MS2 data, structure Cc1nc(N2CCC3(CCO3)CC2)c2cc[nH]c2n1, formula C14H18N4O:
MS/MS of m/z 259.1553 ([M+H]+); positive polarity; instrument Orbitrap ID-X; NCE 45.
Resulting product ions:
m/z 120.0556 intensiteit 2, m/z 132.0556 intensiteit 9, m/z 149.0822 intensiteit 3, m/z 161.0821 intensiteit 100, m/z 200.1182 intensiteit 4, m/z 229.1449 intensiteit 38, m/z 231.1241 intensiteit 17, m/z 259.1553 intensiteit 29
